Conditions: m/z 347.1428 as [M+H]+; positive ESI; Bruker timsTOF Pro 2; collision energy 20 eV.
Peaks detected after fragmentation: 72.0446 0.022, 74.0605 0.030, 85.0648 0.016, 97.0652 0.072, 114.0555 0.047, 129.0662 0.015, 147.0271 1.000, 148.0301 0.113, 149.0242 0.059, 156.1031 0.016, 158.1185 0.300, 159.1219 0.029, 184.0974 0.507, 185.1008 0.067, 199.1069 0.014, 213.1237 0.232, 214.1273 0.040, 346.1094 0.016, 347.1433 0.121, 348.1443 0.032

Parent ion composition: C18H23N2O3S+. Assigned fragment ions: 213.1237 C10H17N2O3+; 184.0974 C9H14NO3+; 158.1185 C8H16NO2+; 147.0271 C9H7S+; 97.0652 C6H9O+. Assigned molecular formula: C18H22N2O3S. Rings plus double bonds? 9. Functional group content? urea, benzene ring, morpholine, thiophene. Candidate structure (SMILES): O=C(NCc1csc2ccccc12)N1CCOC(C2CCCO2)C1. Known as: N-[(1-benzothiophen-3-yl)methyl]-2-(oxolan-2-yl)morpholine-4-carboxamide.
